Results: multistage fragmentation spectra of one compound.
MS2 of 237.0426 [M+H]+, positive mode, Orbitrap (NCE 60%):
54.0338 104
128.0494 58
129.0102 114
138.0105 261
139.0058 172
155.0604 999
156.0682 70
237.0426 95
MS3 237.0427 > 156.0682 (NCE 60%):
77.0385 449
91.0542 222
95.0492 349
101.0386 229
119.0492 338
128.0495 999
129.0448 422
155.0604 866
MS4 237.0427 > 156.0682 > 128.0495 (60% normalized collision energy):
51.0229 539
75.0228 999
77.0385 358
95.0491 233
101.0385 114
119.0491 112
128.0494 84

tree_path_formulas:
C11H10ClN2O2+ -(CH2ClO2)-> C10H8N2+ -(CH2N)-> C9H6N+
{"formula": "C11H9ClN2O2", "smiles": "Cc1cn(-c2ccccc2Cl)nc1C(=O)O"}
